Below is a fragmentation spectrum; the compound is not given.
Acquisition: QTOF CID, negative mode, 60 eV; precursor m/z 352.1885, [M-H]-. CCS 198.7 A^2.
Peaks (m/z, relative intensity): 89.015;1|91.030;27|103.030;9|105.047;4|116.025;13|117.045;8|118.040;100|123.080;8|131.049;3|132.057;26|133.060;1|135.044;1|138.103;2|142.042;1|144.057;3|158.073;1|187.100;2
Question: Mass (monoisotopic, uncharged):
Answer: 353.1964
Question: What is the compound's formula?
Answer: C18H23N7O
Question: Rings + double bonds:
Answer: 11
Question: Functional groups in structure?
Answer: aniline nitrogen, nitrile, urea, pyridine, piperazine, pyrazole
Question: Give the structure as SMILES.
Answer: CCCc1cc(NC(=O)N2CCN(c3ccc(C#N)cn3)CC2)n(C)n1
